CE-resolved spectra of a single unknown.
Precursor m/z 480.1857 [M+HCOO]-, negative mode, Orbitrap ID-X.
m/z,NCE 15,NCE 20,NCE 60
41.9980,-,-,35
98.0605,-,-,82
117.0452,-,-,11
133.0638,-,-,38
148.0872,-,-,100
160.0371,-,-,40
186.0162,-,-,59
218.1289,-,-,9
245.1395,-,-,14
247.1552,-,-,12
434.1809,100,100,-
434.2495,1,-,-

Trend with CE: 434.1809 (C21H23F3N5O2-) dominant early, 148.0872 (C8H10N3-) dominant late.
1. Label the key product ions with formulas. 434.1809 C21H23F3N5O2-, 247.1552 C13H19N4O-, 245.1395 C13H17N4O-, 148.0872 C8H10N3-, 133.0638 C7H7N3-, 117.0452 C7H5N2-, 98.0605 C5H8NO-, 41.9980 CNO-
2. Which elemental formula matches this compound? C21H24F3N5O2
3. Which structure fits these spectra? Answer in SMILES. Cn1c(CNC(=O)C2CCC2)nc2c1CN(C(=O)Nc1ccc(C(F)(F)F)cc1)CC2
